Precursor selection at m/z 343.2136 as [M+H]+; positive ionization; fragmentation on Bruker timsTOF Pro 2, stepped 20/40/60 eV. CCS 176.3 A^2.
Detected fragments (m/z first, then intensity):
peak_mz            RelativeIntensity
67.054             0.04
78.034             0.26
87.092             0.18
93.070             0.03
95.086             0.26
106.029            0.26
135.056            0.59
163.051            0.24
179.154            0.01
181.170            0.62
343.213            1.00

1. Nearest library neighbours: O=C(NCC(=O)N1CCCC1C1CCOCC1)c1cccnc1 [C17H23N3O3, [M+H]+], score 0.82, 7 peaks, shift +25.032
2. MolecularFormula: C19H26N4O2
3. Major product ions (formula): 181.170 C11H21N2+; 135.056 C7H7N2O+; 95.086 C7H11+
4. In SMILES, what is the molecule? O=C(NCC(=O)N1CCN(C2CC3CCC2C3)CC1)c1ccccn1
5. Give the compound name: N-[2-(4-{bicyclo[2.2.1]heptan-2-yl}piperazin-1-yl)-2-oxoethyl]pyridine-2-carboxamide
